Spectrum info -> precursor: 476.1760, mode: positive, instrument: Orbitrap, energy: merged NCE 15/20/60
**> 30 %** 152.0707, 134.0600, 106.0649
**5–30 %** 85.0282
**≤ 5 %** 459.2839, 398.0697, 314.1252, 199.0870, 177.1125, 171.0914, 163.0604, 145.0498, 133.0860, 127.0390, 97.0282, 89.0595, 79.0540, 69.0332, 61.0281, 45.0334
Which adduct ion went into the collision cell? [M+H]+. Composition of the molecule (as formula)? C20H29NO12. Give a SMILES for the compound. NC(=O)C(OC1OC(COC2OC(CO)C(O)C(O)C2O)C(O)C(O)C1O)c1ccccc1.
